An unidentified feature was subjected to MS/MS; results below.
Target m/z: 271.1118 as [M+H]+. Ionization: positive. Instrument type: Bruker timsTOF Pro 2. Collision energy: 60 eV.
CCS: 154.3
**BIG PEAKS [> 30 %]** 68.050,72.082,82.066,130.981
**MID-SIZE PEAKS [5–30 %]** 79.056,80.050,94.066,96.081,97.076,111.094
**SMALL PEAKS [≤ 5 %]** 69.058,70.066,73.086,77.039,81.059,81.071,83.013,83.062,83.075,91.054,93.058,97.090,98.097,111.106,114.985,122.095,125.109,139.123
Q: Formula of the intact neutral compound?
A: C12H18N2O3S
Q: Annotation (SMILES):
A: CN1CCC2CCC(C1)N2S(=O)(=O)c1ccoc1
